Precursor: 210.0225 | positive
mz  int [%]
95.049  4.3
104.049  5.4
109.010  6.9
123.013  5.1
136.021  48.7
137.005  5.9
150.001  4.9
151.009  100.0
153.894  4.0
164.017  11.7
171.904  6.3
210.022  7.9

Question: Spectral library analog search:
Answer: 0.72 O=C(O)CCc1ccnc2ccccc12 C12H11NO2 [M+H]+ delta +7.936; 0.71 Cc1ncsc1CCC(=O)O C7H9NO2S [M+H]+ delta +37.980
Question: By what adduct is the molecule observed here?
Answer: [M+H]+
Question: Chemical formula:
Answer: C9H7NO3S
Question: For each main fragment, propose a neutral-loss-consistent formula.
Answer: 164.017 C8H6NOS+; 151.009 C7H5NOS+; 150.001 C7H4NOS+; 136.021 C7H6NS+; 123.013 C6H5NS+
Question: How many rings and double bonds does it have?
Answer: 7
Question: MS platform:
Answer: Orbitrap ID-X
Question: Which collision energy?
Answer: NCE 45
